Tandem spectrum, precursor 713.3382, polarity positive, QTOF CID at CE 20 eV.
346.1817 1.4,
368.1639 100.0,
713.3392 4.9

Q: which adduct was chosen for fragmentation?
[2M+Na]+
Elemental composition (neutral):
C20H24FNO3
